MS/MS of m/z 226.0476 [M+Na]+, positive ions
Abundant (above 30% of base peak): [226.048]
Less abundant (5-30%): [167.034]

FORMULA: C11H9NO3
RDBE: 8
GROUPS: carboxylic acid; benzene ring; pyridine
SMILES: O=C(O)COc1cccc2cccnc12
INSTRUMENT: Orbitrap ID-X
COLLISION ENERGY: NCE 20
